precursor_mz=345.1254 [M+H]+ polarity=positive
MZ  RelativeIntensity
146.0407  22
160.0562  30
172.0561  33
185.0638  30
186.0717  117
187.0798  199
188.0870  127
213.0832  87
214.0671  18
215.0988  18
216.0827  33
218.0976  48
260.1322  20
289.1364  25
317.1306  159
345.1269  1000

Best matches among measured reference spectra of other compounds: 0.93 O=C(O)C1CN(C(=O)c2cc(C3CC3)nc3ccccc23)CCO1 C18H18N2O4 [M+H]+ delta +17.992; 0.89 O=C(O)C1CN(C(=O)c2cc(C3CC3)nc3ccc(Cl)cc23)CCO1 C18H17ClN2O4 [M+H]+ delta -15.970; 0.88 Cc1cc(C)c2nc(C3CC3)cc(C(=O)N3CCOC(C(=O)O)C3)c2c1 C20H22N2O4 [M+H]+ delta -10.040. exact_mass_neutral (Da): 344.1172. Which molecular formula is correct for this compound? C18H17FN2O4. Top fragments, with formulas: 317.1306 C17H18FN2O3+, 213.0832 C13H10FN2+, 188.0870 C12H11FN+, 187.0798 C12H10FN+, 186.0717 C12H9FN+. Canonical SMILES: O=C(O)C1CN(C(=O)c2cc(C3CC3)nc3ccc(F)cc23)CCO1. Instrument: Bruker timsTOF Pro 2. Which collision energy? 20/40/60 eV combined.
